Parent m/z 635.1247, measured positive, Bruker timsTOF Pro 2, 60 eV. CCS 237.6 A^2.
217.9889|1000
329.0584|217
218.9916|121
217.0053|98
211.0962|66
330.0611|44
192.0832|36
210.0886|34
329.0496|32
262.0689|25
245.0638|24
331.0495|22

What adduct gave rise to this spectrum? [2M+Na]+
Candidate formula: C14H14N2O4S
Q: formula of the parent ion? C28H28N4NaO8S2+
2D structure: O=C(NC1(C(=O)O)CCCC1)c1ncoc1-c1cccs1
